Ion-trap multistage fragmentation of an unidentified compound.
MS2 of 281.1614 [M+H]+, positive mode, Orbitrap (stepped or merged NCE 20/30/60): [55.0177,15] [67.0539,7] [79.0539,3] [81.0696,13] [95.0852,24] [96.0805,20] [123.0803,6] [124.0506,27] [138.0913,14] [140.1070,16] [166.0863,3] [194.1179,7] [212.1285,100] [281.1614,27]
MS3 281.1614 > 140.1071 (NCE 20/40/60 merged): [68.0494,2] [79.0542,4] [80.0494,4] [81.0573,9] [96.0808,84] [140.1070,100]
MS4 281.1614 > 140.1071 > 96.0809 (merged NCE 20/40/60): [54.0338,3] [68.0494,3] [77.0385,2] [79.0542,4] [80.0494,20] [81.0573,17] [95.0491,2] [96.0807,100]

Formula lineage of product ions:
C13H21N4O3+ -(C5H7N3O2)-> C8H14NO+ -(C2H4O)-> C6H10N+
Formula: C13H20N4O3
Smiles: O=C(O)CCC1CCCN(C(=O)CCn2cncn2)C1
Name: 3-{1-[3-(1H-1,2,4-triazol-1-yl)propanoyl]piperidin-3-yl}propanoic acid
